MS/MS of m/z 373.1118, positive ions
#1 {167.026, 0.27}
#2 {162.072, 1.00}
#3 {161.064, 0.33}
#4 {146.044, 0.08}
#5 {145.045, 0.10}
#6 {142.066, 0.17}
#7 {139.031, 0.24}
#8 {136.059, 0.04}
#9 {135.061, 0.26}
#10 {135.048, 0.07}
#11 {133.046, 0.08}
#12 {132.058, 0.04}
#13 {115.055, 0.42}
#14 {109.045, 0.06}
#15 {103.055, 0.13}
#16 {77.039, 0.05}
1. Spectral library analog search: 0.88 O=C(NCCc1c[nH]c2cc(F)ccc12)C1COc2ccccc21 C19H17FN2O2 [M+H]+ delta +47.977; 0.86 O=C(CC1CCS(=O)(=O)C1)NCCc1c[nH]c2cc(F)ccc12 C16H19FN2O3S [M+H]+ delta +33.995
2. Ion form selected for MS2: [M+H]+
3. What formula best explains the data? C20H18ClFN2O2
4. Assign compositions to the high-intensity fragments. 167.026 C9H8ClO+; 162.072 C10H9FN+; 161.064 C10H8FN+; 139.031 C8H8Cl+; 115.055 C9H7+
5. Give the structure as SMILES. O=C(Cc1cc(Cl)cc2c1OCC2)NCCc1c[nH]c2cc(F)ccc12
6. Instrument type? Bruker timsTOF Pro 2
7. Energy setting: 60 eV
8. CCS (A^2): 177.8
